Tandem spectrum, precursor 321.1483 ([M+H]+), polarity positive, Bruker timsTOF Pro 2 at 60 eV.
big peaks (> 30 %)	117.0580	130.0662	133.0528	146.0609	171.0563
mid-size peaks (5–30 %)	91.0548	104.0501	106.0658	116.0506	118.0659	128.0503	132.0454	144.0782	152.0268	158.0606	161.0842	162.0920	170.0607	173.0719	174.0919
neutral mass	320.1404
formula	C16H21ClN4O
fragments	146.0609 C9H8NO+; 130.0662 C9H8N+; 117.0580 C8H7N+
smiles	O=C(c1cn(CCC(C)C)nn1)N(CC)c1ccccc1Cl
